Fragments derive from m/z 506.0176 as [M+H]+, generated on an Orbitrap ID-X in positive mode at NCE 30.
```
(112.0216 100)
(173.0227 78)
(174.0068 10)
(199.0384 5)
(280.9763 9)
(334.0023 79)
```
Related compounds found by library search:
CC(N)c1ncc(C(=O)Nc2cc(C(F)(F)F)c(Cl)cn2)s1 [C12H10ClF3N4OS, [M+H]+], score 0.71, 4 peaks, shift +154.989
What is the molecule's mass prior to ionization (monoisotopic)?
505.0102
Neutral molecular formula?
C17H12Cl2F3N7O2S
Identify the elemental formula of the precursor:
C17H13Cl2F3N7O2S+
Assigned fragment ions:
334.0023 C12H8ClF3N3OS+, 199.0384 C7H8ClN4O+, 173.0227 C5H6ClN4O+, 112.0216 C5H6NS+
How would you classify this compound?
Pyrimidines and pyrimidine derivatives
Inferred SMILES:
CC(NC(=O)c1ncnc(N)c1Cl)c1ncc(C(=O)Nc2cc(C(F)(F)F)c(Cl)cn2)s1
